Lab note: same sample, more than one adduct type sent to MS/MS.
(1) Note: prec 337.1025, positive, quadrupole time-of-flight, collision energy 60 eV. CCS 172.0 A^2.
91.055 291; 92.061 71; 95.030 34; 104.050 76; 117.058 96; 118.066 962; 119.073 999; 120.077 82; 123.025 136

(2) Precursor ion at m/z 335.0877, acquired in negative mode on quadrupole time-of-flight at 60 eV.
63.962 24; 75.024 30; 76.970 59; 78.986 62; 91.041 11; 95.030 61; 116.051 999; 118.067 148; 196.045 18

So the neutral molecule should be 336.0952 from 337.1025 as [M+H]+, 336.0950 from 335.0877 as [M-H]-.
formula: C16H17FN2O3S
fragments: from the [M+H]+ precursor, 123.025 C7H4FO+; 119.073 C8H9N+; 118.066 C8H8N+; 95.030 C6H4F+
smiles: CC(NC(=O)c1ccccc1F)c1ccccc1NS(C)(=O)=O
